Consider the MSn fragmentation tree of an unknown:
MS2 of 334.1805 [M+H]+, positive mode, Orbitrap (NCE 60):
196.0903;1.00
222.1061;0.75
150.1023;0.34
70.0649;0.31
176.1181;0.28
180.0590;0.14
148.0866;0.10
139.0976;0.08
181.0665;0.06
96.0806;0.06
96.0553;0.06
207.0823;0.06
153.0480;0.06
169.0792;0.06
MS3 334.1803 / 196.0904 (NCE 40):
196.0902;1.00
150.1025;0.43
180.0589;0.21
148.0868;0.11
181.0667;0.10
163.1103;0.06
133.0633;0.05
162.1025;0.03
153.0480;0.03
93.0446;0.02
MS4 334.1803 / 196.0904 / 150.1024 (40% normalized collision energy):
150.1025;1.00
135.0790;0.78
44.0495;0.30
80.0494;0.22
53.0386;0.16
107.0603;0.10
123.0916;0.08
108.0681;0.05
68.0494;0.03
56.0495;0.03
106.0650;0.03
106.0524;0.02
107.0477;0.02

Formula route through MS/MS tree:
C15H24N7S+, minus C6H10N4 gives C9H14N3S+, minus CH2S gives C8H12N3+
Molecular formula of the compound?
C15H23N7S
Propose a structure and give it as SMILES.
c1(N2CCN(CCn3nccn3)CC2)cc(CC)nc(SC)n1
